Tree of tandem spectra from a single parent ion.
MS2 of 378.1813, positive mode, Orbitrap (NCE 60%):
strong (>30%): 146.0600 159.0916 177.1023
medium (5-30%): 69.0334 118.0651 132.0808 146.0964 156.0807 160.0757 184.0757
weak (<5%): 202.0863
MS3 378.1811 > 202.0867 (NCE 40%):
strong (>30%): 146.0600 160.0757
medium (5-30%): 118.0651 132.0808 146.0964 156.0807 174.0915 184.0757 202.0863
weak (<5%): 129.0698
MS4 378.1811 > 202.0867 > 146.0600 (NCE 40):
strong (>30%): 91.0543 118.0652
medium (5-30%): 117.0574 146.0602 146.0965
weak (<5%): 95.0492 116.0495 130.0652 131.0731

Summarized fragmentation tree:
C22H24N3O3+ -(C10H12N2O)-> C12H12NO2+ -(C3H4O)-> C9H8NO+
- Selected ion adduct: [M+H]+
- Formula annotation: C22H23N3O3
- Tentative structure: O=C1Cc2cc(CCCC(=O)Nc3ccccc3N3CCCC3=O)ccc2N1
